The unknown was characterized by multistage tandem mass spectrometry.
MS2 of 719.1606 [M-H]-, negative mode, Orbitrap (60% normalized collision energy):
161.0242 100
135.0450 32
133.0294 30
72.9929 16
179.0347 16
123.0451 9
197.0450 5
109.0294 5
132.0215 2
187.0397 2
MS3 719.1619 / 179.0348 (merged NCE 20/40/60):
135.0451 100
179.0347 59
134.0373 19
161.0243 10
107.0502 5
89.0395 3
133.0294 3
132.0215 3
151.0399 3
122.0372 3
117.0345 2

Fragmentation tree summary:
C36H31O16-, minus C27H24O12 gives C9H7O4-
FORMULA	C36H32O16
NP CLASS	Shikimates and Phenylpropanoids; Lignans; Neolignans
SMILES	O=C(O)C(Cc1ccc(O)c(O)c1)OC(=O)C1C(C(=O)OC(Cc2ccc(O)c(O)c2)C(=O)O)C(c2ccc(O)c(O)c2)C1c1ccc(O)c(O)c1
NAME	Sagerinic acid
MAIN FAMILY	Lamiaceae
